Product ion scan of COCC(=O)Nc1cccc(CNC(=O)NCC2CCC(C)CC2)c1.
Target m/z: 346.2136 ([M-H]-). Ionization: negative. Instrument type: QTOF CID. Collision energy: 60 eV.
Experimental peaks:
| mass | rel. int. | ion |
| :-: | :-: | :-: |
| 92.0506 | 0.16 | C6H6N- |
| 119.0614 | 0.03 | C7H7N2- |
| 121.0778 | 1.00 | C7H9N2- |
| 132.0463 | 0.08 | C8H6NO- |
| 149.0720 | 0.04 | C8H9N2O- |
| 177.0803 | 0.08 | C10H11NO2- |
| 193.0971 | 0.27 |  |
CCS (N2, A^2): 184.7
